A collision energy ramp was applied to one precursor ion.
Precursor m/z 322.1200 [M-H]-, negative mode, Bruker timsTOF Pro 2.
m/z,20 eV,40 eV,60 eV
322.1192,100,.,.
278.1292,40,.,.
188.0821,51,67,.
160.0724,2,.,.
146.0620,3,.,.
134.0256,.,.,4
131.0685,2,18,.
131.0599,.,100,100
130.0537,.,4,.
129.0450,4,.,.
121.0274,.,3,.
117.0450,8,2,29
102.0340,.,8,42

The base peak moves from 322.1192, C18H16N3O3-, at the lowest energy to 131.0599, C8H7N2-, at the highest.
Fragments	278.1292 C17H16N3O-, 188.0821 C10H10N3O-, 131.0599 C8H7N2-, 117.0450 C7H5N2-, 102.0340 C7H4N-
Formula	C18H17N3O3
Smiles	CN(Cc1ccc(C(=O)O)cc1)C(=O)Cn1ncc2ccccc21
